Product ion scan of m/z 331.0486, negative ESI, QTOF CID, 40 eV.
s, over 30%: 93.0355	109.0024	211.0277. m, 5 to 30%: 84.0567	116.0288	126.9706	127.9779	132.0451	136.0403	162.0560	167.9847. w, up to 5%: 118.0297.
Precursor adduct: [M-H]-
Uncharged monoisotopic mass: 332.0555
Candidate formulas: C12H11F3N4O2S (+1.2 ppm), C10H17FO9S (-5.6 ppm), C19H15Cl2F (+7.2 ppm); 100 CHNOPSFCl formulas within 10 ppm
What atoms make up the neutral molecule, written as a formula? C12H11F3N4O2S
Which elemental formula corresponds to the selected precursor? C12H10F3N4O2S-
Assigned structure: O=C(NCCNc1nnc(C(F)(F)F)s1)c1ccc(O)cc1
